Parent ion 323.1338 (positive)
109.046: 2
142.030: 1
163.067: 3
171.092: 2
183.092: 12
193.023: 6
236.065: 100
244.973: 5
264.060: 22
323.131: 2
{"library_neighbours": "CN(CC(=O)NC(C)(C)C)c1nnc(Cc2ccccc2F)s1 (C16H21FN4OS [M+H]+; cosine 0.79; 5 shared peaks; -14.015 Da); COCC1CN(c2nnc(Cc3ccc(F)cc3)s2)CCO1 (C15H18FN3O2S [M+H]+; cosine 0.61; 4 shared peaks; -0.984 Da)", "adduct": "[M+H]+", "candidate_formulas": "C16H25Cl2FO (-0.4 ppm), C15H19FN4OS (+0.5 ppm), C14H26O4S2 (-2.3 ppm), C10H14F4N8 (-3.8 ppm), C14H23FO5S (+4.7 ppm); 24 CHNOPSFCl formulas within 5 ppm", "formula": "C15H19FN4OS", "fragments": "264.060 C12H11FN3OS+; 236.065 C11H11FN3S+; 193.023 C9H6FN2S+", "smiles": "CC(C)NC(=O)CN(C)c1nnc(Cc2ccc(F)cc2)s1", "instrument": "Orbitrap ID-X", "collision_energy": "30% (normalized)"}
